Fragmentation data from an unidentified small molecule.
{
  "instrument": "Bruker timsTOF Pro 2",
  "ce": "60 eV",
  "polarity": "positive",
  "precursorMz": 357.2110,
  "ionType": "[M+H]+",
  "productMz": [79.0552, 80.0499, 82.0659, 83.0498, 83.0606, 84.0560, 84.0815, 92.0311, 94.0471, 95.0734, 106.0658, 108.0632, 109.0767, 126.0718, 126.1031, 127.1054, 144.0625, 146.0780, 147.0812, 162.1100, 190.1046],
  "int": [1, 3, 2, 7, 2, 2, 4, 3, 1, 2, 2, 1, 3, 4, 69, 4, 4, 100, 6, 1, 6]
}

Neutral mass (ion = [M+H]+): 357.2110 - 1.0073 = 356.2037 Da.
Note: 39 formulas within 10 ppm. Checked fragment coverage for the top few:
C12H24N10O3 +1.2 ppm, 96%
C10H26F2N10S +1.8 ppm, 98%
C17H26F2N4O2 +3.8 ppm, 98%
C16H28N4O5 -6.3 ppm, 96%
Coverage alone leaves C17H26F2N4O2 and C10H26F2N10S tied. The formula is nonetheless C17H26F2N4O2 (+3.8 ppm, RDBE 6).
With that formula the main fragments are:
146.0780 C7H10F2N+, loss of C10H17N3O2
126.1031 C6H12N3+, loss of C11H15F2NO2
126.0718 C7H9FN+, loss of C10H18FN3O2
92.0311 C3H4F2N+, loss of C14H23N3O2
84.0815 C5H10N+, loss of C12H17F2N3O2; tetrahydropyridinium (piperidine type)
83.0498 C5H7O+, loss of C12H20F2N4O
On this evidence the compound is 1-[3-(5-{[1-(2,2-difluoroethyl)piperidin-4-yl]methyl}-1,2,4-oxadiazol-3-yl)piperidin-1-yl]ethan-1-one (C17H26F2N4O2), SMILES CC(=O)N1CCCC(c2noc(CC3CCN(CC(F)F)CC3)n2)C1.
